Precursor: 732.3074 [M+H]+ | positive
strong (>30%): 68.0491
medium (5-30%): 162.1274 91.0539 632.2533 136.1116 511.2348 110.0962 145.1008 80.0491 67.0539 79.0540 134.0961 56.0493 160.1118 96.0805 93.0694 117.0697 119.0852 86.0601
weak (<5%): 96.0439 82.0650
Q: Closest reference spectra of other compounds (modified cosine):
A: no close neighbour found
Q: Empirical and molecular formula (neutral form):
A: C35H46FN5O9S
Q: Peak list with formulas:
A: 511.2348 C27H32FN4O5+, 91.0539 C7H7+, 80.0491 C5H6N+, 68.0491 C4H6N+, 56.0493 C3H6N+
Q: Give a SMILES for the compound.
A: C(=O)(NC1CCCCCC=CC2CC2(C(=O)NS(=O)(=O)C2CC2)NC(=O)C2CC(OC(=O)N3Cc4cccc(F)c4C3)CN2C1=O)OC(C)(C)C
Q: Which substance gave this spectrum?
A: Danoprevir
Q: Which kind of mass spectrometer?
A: Orbitrap ID-X
Q: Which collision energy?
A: stepped or merged NCE 15/20/60
